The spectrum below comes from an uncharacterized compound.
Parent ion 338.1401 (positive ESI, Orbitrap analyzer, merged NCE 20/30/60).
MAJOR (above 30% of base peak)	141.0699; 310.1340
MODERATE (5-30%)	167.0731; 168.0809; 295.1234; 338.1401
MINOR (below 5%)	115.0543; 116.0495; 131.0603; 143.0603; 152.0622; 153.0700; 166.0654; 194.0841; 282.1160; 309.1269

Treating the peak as [M+H]+ leaves a neutral of 338.1401 - 1.0073 = 337.1328 Da.
Tolerance 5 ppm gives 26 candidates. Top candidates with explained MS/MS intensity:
C21H15N5 +0.2 ppm, 100%
C8H22F2N5O5P +0.5 ppm, 82%
C8H22F3N7S2 -0.6 ppm, 79%
C10H20FN7O3S -1.2 ppm, 92%
C13H19N7O2S +2.2 ppm, 98%
Coverage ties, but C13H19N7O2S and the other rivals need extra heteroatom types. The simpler C21H15N5 is right (+0.2 ppm; RDBE 17).
Working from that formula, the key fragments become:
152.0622 C12H8+, loss of C9H8N5
116.0495 C8H6N+, loss of C13H10N4
Cleavage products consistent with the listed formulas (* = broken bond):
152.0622 *c1ccc(-c2ccccc2)cc1
116.0495 *c1c[nH]c2ccccc12
The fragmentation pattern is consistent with c12ccccc1c(-c1nnnn1-c1ccc(-c3ccccc3)cc1)c[nH]2, formula C21H15N5.
